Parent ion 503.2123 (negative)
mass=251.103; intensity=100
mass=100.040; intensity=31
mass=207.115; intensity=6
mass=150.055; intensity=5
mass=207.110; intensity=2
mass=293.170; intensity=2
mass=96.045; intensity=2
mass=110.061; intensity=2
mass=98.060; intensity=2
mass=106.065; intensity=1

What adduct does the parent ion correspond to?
[2M-H]-
So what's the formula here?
C12H16N2O4
Q: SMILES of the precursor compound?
Cc1noc(C)c1CCC(=O)NC1(C(=O)O)CC1
Instrument:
Bruker timsTOF Pro 2
Which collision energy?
stepped 20/40/60 eV
